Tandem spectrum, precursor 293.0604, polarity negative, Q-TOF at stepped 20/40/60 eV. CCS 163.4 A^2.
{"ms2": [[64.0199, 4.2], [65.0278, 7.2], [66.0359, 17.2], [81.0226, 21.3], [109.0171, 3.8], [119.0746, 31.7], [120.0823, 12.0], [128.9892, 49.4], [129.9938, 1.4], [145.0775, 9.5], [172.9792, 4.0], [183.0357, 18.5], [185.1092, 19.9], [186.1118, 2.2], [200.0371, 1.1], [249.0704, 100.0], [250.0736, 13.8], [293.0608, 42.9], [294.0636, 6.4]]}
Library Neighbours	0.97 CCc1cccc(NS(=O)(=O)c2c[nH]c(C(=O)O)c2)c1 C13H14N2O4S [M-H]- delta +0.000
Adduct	[M-H]-
Candidate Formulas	C11H8F2N6O2 (0.0 ppm), C13H14N2O4S (+0.8 ppm), C9H17ClF2O6 (-1.7 ppm), C10H12F2N2O6 (+4.5 ppm), C15H16Cl2N2 (-4.7 ppm); 58 CHNOPSFCl formulas within 10 ppm
Formula	C13H14N2O4S
Groups	carboxylic acid; aniline nitrogen; sulfonamide; benzene ring
Smiles	O=S(=O)(Nc1ccc(C)c(C)c1)c1c[nH]c(C(=O)O)c1
